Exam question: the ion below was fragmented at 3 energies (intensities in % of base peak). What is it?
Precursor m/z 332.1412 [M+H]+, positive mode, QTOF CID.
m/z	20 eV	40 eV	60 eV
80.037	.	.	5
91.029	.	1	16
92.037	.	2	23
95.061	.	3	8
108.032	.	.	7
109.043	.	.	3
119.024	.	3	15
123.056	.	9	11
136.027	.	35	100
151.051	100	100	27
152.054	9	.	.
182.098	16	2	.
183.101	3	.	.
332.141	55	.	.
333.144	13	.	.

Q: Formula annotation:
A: C17H18FN3O3
Q: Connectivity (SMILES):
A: COc1ncccc1NC(=O)N1CCOC(c2ccc(F)cc2)C1
Q: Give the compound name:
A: 2-(4-fluorophenyl)-N-(2-methoxypyridin-3-yl)morpholine-4-carboxamide
